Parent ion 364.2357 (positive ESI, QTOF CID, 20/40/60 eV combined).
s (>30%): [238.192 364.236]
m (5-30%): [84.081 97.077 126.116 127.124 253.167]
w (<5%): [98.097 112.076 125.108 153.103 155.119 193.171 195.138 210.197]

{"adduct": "[M+H]+", "formula": "C18H29N5O3", "smiles": "CCC(C(=O)Nc1cc(C)on1)N1CCN(C2CCCCNC2=O)CC1"}
